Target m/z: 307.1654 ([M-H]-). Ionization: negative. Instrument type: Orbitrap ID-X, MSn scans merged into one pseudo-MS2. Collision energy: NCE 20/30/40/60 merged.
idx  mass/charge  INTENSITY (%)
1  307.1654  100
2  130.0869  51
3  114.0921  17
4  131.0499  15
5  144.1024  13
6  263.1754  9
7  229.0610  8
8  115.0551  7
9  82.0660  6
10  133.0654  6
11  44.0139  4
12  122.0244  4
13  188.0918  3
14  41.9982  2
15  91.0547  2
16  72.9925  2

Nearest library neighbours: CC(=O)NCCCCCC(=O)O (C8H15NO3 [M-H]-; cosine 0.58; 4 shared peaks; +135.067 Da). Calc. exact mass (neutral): 308.1736. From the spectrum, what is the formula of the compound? C16H24N2O4. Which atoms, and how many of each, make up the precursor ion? C16H23N2O4-. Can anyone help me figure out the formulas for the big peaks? 131.0499 C9H7O-, 130.0869 C6H12NO2-, 114.0921 C6H12NO-. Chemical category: Organic acids and derivatives > Peptidomimetics > Hybrid peptides. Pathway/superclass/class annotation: Amino acids and Peptides > Small peptides > Dipeptides. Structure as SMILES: CC(C)CC(NC(=O)C(O)C(N)Cc1ccccc1)C(=O)O. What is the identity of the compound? Bestatin. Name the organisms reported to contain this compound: Streptomyces olivoreticuli, Streptomyces abikoensis.
